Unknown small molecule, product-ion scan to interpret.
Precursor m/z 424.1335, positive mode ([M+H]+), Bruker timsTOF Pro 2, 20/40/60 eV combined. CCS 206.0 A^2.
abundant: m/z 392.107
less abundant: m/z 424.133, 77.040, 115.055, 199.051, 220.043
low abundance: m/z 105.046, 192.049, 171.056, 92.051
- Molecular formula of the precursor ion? C22H22N3O4S+
- Annotated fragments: 392.107 C21H18N3O3S+, 199.051 C11H7N2O2+, 77.040 C6H5+
- Any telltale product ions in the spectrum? 77.040 = phenyl
- Chemical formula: C22H21N3O4S
- Substructure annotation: ester; amide; methoxy; benzene ring; thiophene
- Annotated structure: COC(=O)c1c(NC(=O)c2ccc(=O)n(-c3ccccc3)n2)sc2c1CCCCC2
